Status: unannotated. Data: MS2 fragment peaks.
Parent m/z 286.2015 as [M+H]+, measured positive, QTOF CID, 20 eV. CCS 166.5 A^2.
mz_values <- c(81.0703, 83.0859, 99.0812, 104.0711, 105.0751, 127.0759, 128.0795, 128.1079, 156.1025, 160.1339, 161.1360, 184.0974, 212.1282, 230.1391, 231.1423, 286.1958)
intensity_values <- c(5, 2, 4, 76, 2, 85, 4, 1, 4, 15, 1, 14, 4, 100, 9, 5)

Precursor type [M+H]+; M(neutral) = 286.2015 - 1.0073 = 285.1942 Da.
Mass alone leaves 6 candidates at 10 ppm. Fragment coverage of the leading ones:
C15H27NO4 +0.8 ppm, 95%
C16H28FNS +5.5 ppm, 33%
C8H24FN7O3 +6.2 ppm, 64%
C13H26F3NO2 +9.3 ppm, 28%
Highest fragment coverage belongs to C15H27NO4, which deviates by +0.8 ppm and has RDBE 3.
Interpretation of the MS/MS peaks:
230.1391 C11H20NO4+, loss of butene (C4H8)
212.1282 C11H18NO3+, loss of C4H10O
184.0974 C9H14NO3+, loss of C6H14O
160.1339 C8H18NO2+, loss of C7H10O2
156.1025 C8H14NO2+, loss of C7H14O2
127.0759 C7H11O2+, loss of C8H17NO2
104.0711 C4H10NO2+, loss of C11H18O2
99.0812 C6H11O+, loss of C9H17NO3
81.0703 C6H9+, loss of C9H19NO4
Parts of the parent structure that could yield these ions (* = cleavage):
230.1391 *N(CC(=O)OCC)C(=O)C1CCOC(C)C1
184.0974 *C(=O)N(CC(=O)OCC)C(C)(C)C
160.1339 *N(CC(=O)OCC)C(C)(C)C
156.1025 *N(CC(=O)OCC)C(C)(C)C
Match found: C15H27NO4 / CCOC(=O)CN(C(=O)C1CCOC(C)C1)C(C)(C)C
Because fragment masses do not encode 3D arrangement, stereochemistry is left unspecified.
